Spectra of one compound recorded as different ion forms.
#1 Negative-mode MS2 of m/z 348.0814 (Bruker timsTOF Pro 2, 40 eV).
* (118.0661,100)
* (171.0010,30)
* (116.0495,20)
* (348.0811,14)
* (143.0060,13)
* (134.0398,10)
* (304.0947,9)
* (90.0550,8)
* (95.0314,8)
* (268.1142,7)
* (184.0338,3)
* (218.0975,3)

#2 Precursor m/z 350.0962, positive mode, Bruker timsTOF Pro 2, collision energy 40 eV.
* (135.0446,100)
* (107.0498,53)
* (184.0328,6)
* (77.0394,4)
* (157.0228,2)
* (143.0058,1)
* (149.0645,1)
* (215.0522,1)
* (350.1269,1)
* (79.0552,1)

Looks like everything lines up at 349.0887 from 348.0814 as [M-H]-; 349.0889 from 350.0962 as [M+H]+ neutral.
{"formula": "C18H17ClFNO3", "fragments": "from the [M+H]+ precursor, 184.0328 C9H8ClFN+; 135.0446 C8H7O2+", "smiles": "O=C(O)c1ccc(CN2CCOC(c3ccc(F)c(Cl)c3)C2)cc1"}
